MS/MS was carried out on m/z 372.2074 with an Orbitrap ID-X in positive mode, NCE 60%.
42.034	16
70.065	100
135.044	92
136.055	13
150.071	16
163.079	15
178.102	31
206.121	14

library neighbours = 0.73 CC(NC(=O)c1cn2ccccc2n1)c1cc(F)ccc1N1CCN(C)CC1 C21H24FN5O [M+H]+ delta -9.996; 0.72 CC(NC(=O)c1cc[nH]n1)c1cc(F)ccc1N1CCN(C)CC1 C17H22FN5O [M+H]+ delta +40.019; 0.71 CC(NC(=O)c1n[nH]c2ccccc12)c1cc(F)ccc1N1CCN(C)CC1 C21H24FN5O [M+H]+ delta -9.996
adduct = [M+H]+
formula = C21H26FN3O2
precursor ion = C21H27FN3O2+
fragments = 178.102 C11H13FN+; 150.071 C9H9FN+; 135.044 C8H7O2+; 70.065 C4H8N+; 42.034 C2H4N+
smiles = C1CN(c2ccc(F)cc2C(C)NC(=O)c2ccccc2OC)CCN1C
